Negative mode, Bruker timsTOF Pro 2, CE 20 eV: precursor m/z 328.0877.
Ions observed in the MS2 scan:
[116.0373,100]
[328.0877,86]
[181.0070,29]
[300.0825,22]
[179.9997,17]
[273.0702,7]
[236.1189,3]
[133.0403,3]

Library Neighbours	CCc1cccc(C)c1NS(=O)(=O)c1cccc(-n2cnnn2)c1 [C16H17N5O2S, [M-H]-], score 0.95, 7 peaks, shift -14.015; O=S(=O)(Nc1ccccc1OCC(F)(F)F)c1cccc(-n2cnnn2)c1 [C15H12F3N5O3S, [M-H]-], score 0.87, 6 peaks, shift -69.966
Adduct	[M-H]-
Candidate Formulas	C10H18F2N3O5P (-0.7 ppm), C15H15N5O2S (+1.0 ppm), C11H20FNO7S (+1.6 ppm), C12H16FN5O3S (-2.5 ppm), C12H17Cl2N7 (+8.3 ppm); 60 CHNOPSFCl formulas within 10 ppm
Formula	C15H15N5O2S
Groups	aniline nitrogen; sulfonamide; benzene ring
Smiles	Cc1cccc(C)c1NS(=O)(=O)c1cccc(-n2cnnn2)c1
